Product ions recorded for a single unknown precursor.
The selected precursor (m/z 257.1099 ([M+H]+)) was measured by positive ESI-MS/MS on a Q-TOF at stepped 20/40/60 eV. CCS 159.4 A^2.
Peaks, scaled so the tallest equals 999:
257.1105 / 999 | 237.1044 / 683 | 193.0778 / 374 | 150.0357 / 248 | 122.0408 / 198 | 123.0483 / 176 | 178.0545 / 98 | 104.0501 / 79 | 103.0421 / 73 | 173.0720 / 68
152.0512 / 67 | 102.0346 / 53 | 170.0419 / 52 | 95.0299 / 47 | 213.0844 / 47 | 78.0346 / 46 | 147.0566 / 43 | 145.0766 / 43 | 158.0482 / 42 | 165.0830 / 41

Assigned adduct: [M+H]+. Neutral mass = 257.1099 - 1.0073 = 256.1026 Da.
Taking C12H14F2N2O2 from the 16 candidates at 10 ppm (+1.1 ppm error, RDBE 6).
The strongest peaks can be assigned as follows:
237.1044 C12H14FN2O2+, loss of hydrogen fluoride (FH)
213.0844 C10H11F2N2O+, loss of C2H4O
170.0419 C8H6F2NO+, loss of C4H9NO
152.0512 C8H7FNO+, loss of C4H8FNO
145.0766 C9H9N2+, loss of C3H6F2O2
123.0483 C7H6FN+, loss of C5H9FNO2
103.0421 C7H5N+, loss of C5H10F2NO2
Putative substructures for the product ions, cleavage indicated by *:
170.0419 *C(=O)c1ccc(C(C)(F)F)nc1
ID: c1nc(C(C)(F)F)ccc1C(=O)NC1CC(O)C1  FORMULA: C12H14F2N2O2
